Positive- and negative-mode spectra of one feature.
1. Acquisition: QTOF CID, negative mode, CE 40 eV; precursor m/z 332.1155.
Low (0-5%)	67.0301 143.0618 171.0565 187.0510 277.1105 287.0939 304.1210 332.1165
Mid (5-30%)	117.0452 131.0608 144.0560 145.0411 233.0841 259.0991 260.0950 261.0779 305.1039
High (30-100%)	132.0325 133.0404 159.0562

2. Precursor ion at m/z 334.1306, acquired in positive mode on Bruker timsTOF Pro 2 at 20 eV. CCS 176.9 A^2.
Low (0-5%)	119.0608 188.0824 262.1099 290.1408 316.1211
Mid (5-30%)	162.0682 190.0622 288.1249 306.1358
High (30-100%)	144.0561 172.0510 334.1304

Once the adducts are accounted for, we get 333.1228 from 332.1155 as [M-H]-; 333.1233 from 334.1306 as [M+H]+.
1. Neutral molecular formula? C18H15N5O2
2. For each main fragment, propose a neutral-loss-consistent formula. from the [M+H]+ precursor, 306.1358 C17H16N5O+; 288.1249 C17H14N5+; 172.0510 C9H6N3O+; 162.0682 C8H8N3O+; 144.0561 C8H6N3+
3. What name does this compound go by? 3-methyl-4-[4-(1H-pyrazol-1-yl)pyridine-2-carbonyl]-1,2,3,4-tetrahydroquinoxalin-2-one
4. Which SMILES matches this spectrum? CC1C(=O)Nc2ccccc2N1C(=O)c1cc(-n2cccn2)ccn1
